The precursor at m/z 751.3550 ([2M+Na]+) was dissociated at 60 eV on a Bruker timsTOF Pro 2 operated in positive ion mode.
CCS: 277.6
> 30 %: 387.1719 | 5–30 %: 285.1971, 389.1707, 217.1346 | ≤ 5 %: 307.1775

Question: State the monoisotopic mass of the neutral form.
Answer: 364.1821
Question: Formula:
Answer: C19H28N2O3S
Question: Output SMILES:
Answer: C(C(=O)N1CCN(c2cc(C)ccc2C)CC1)C1(CS(C)(=O)=O)CC1
